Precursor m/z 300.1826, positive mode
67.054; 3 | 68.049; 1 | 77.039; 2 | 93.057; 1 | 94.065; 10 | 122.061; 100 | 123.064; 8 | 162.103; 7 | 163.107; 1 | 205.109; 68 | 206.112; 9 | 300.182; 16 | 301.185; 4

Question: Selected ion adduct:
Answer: [M+H]+
Question: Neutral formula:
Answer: C16H21N5O
Question: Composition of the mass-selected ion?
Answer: C16H22N5O+
Question: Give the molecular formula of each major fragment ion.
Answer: 205.109 C10H13N4O+; 122.061 C7H8NO+; 94.065 C6H8N+
Question: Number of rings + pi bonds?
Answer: 9
Question: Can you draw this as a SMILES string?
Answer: Cc1ccc(C(=O)NCc2nnc(C3CC3)n2C2CC2)n1C
Question: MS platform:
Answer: Bruker timsTOF Pro 2
Question: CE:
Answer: 20/40/60 eV combined
Question: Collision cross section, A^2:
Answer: 176.0
